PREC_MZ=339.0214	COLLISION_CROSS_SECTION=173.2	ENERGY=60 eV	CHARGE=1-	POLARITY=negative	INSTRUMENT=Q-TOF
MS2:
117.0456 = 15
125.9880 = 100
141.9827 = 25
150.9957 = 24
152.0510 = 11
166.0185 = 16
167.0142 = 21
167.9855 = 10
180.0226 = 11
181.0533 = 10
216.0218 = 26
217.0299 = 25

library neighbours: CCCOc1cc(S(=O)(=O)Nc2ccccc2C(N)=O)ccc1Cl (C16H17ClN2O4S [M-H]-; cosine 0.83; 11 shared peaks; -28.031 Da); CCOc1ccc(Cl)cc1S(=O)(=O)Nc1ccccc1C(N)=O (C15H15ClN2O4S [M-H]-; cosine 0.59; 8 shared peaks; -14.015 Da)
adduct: [M-H]-
formula: C14H13ClN2O4S
groups: amide, methoxy, aniline nitrogen, sulfonamide, benzene ring, aryl chloride
smiles: COc1cc(S(=O)(=O)Nc2ccccc2C(N)=O)ccc1Cl
